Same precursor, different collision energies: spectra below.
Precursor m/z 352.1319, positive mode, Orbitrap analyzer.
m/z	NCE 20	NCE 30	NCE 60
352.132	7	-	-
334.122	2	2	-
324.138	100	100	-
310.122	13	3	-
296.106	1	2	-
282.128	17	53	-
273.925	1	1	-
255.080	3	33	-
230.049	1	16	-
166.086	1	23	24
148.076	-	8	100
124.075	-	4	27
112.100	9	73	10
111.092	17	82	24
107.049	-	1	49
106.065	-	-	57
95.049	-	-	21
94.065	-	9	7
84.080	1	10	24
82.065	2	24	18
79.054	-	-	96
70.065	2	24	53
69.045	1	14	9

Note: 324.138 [C15H22N3O3S+] is the top peak at low CE, replaced by 148.076 [C9H10NO+] once the energy is high.
Q: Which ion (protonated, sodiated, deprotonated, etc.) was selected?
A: [M+H]+
Q: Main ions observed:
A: 324.138 C15H22N3O3S+, 310.122 C14H20N3O3S+, 282.128 C13H20N3O2S+, 255.080 C11H15N2O3S+, 148.076 C9H10NO+, 124.075 C7H10NO+, 112.100 C6H12N2+, 111.092 C6H11N2+
Q: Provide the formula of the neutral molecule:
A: C16H21N3O4S
Q: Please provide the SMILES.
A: N1(S(=O)(=O)c2ccc(C)c(NC(C)=O)c2)CCN(C2CC2)C(=O)C1
